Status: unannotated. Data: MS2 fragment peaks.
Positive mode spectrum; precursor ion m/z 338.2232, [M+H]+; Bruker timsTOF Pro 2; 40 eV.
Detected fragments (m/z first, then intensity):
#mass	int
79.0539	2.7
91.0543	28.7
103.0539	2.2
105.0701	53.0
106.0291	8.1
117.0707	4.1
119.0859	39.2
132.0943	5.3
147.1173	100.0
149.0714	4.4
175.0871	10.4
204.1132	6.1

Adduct [M+H]+ -> M = 338.2232 - 1.0073 = 337.2159 Da
10 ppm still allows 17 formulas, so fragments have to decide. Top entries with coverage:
C21H27N3O +1.5 ppm, 100%
C18H28FN3O2 -1.9 ppm, 100%
C19H32NO2P -3.4 ppm, 92%
C20H32ClNO -3.9 ppm, 92%
C18H31N3OS -8.5 ppm, 100%
Fragment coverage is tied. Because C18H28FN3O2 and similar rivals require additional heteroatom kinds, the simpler C21H27N3O is chosen (+1.5 ppm; RDBE 10).
Top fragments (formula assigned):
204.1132 C11H14N3O+, loss of C10H14
175.0871 C10H11N2O+, loss of C11H17N
147.1173 C11H15+, loss of C10H13N3O
119.0859 C9H11+, loss of C12H17N3O
106.0291 C6H4NO+, loss of C15H24N2
105.0701 C8H9+, loss of C13H19N3O
91.0543 C7H7+, loss of C14H21N3O; benzyl/tropylium
Likely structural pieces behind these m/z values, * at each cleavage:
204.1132 *CN1CCN(C(=O)c2ccncc2)CC1
175.0871 *CCN(CC*)C(=O)c1ccncc1
147.1173 *CCc1ccc(C(C)C)cc1
119.0859 *c1ccc(C(C)C)cc1
This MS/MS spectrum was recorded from CC(C)c1ccc(CCN2CCN(C(=O)c3ccncc3)CC2)cc1, which has the formula C21H27N3O.
